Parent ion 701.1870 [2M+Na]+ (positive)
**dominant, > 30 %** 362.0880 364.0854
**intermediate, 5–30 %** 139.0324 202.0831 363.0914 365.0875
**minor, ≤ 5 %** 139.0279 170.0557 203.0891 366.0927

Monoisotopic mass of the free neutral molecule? 339.0986. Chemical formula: C15H18ClN3O4. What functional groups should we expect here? amide; methoxy; benzene ring; aryl chloride. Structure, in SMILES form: COCc1nn(CC(=O)N(C)C(C)c2ccc(Cl)cc2)c(=O)o1. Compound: N-[1-(4-chlorophenyl)ethyl]-2-[5-(methoxymethyl)-2-oxo-2,3-dihydro-1,3,4-oxadiazol-3-yl]-N-methylacetamide. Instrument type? Bruker timsTOF Pro 2. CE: 40 eV. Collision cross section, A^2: 251.6.
